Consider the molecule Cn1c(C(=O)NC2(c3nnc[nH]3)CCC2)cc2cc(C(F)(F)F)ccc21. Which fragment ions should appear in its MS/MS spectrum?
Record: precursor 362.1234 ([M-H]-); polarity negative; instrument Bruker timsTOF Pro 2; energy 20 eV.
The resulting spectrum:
strong (>30%): 334.0926 [C15H11F3N5O-] 362.1240 [C17H15F3N5O-]
medium (5-30%): 120.0571 [C6H6N3-] 241.0602 [C11H8F3N2O-]
weak (<5%): 135.0316 [C5H3N4O-]
